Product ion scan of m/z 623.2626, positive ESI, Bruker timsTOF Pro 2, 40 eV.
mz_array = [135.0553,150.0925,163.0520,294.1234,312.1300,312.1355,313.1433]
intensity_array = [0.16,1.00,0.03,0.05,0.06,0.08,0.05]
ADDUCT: [2M+H]+
NEUTRAL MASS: 311.1270
FORMULA: C17H17N3O3
FRAGMENTS: 312.1355 C17H18N3O3+, 294.1234 C17H16N3O2+, 163.0520 C8H7N2O2+, 150.0925 C9H12NO+, 135.0553 C7H7N2O+
SMILES: O=C(NCC(=O)N1CCCc2cccc(O)c21)c1cccnc1
